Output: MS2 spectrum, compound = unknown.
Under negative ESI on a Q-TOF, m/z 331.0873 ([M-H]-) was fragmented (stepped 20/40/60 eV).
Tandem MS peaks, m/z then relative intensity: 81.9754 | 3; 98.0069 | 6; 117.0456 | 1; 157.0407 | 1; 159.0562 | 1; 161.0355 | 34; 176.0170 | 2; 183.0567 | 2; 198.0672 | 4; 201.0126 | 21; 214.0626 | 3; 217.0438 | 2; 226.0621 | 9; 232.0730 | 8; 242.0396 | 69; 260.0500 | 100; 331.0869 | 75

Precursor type [M-H]-; M(neutral) = 331.0873 + 1.0073 = 332.0946 Da.
Exam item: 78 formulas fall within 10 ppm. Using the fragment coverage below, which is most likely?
C15H16N4O3S +0.8 ppm, 100%
C14H18ClFN2O4 +2.0 ppm, 98%
C13H18FN2O5P +2.5 ppm, 98%
C9H17N8O2PS +3.9 ppm, 100%
Coverage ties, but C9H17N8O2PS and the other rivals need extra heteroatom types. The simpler C15H16N4O3S is right (+0.8 ppm; RDBE 10).
With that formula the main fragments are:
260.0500 C12H10N3O2S-, loss of C3H5NO
242.0396 C12H8N3OS-, loss of C3H7NO2
232.0730 C11H10N3O3-, loss of C4H5NS
201.0126 C10H5N2OS-, loss of C5H10N2O2
161.0355 C8H5N2O2-, loss of C7H10N2OS
98.0069 C4H4NS-, loss of C11H11N3O3
81.9754 C3NS-, loss of C12H15N3O3
Portions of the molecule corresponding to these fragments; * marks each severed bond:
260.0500 *NC(=O)c1ccccc1NC(=O)c1csc(C)n1
232.0730 *C(=O)Nc1ccccc1C(=O)NCCC(N)=O
201.0126 *c1nc(C(=O)Nc2ccccc2*)cs1
161.0355 *NC(=O)c1ccccc1NC(*)=O
Assigned: N-{2-[(2-carbamoylethyl)carbamoyl]phenyl}-2-methyl-1,3-thiazole-4-carboxamide / C15H16N4O3S / C(CC(N)=O)NC(=O)c1ccccc1NC(=O)c1csc(C)n1
